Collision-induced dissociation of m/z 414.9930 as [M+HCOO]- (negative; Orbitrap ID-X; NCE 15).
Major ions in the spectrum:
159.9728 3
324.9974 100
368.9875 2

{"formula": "C15H12Cl2N2O3S", "groups": "amide, carbamate, benzene ring, thiophene, aryl chloride", "smiles": "Clc1ccc(N2CC(CNC(=O)c3cccs3)OC2=O)cc1Cl"}
